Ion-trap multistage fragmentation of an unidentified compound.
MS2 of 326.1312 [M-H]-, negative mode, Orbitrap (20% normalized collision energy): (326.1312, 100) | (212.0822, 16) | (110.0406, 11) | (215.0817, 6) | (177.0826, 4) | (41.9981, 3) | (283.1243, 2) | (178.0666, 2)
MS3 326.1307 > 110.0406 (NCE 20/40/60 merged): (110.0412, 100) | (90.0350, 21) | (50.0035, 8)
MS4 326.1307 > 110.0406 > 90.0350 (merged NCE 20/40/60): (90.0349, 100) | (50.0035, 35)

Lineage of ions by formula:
C18H17FN3O2- -(C12H12N2O2)-> C6H5FN- -(FH)-> C6H4N-
Formula: C18H18FN3O2
Smiles: c1cccc(N2CCCC(NC(=O)Nc3cccc(F)c3)C2=O)c1
